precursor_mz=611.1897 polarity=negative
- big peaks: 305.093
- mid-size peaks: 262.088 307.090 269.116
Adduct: [2M-H]-
Formula: C13H15ClN6O
Groups: amide; pyridine; piperidine; aryl chloride
Smiles: NC(=O)c1cnc(N2CCCC(c3nnc[nH]3)C2)c(Cl)c1
Instrument: Bruker timsTOF Pro 2
Collision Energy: 40 eV
Ccs: 224.8
